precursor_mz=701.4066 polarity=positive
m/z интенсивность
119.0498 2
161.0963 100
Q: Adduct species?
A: [2M+H]+
Q: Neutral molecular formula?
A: C22H26N2O2
Q: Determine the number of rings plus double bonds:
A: 11
Q: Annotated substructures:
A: lactam, secondary amine, benzene ring
Q: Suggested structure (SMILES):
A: CC1(C)Cc2cc(CNCc3cccc(N4CCCC4=O)c3)ccc2O1
Q: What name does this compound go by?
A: 1-[3-({[(2,2-dimethyl-2,3-dihydro-1-benzofuran-5-yl)methyl]amino}methyl)phenyl]pyrrolidin-2-one
Q: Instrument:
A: Bruker timsTOF Pro 2
Q: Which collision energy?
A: 60 eV
Q: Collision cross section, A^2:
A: 263.9
